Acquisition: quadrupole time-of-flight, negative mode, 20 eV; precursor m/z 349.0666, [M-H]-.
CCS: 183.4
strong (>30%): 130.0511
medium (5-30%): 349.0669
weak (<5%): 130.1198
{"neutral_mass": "350.0737", "candidate_formulas": "C16H15FN2O4S (+0.6 ppm), C16H12F6O2 (-0.8 ppm), C10H17F3N2O6S (-5.9 ppm), C13H19O9P (-8.0 ppm), C10H15ClF4N4O3 (-8.6 ppm); 126 CHNOPSFCl formulas within 10 ppm", "formula": "C16H15FN2O4S", "fragments": "130.0511 C5H8NO3-", "smiles": "O=C(O)C1CN(C(=O)Cc2csc(-c3cccc(F)c3)n2)CCO1"}
